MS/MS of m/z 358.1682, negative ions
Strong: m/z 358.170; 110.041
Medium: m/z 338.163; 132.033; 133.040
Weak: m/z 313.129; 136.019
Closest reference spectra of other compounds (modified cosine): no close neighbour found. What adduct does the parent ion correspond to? [M-H]-. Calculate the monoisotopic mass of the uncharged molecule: 359.1758. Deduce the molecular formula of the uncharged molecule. C18H22FN5O2. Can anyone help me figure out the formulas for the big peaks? 338.163 C18H20N5O2-, 133.040 C7H5N2O-, 110.041 C6H5FN-. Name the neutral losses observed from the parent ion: FH (hydrogen fluoride) to 338.163. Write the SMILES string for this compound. CN1C(=O)CCC(CNC(=O)Cc2ncccc2F)C1c1cnn(C)c1. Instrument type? Bruker timsTOF Pro 2. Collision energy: stepped 20/40/60 eV. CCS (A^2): 196.3.
